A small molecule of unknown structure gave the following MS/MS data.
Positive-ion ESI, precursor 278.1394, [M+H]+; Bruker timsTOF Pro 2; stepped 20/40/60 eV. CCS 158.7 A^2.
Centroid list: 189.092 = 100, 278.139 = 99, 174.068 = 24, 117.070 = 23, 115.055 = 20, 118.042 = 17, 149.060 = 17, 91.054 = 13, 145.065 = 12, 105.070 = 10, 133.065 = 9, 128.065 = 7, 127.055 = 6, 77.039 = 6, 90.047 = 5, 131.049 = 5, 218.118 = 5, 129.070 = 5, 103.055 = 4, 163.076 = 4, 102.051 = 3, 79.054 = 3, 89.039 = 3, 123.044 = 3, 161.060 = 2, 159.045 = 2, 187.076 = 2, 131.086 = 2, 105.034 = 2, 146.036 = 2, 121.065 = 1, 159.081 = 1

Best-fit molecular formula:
C15H19NO4
SMILES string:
O=C(O)CCN1CCCC1c1cccc2c1OCCO2
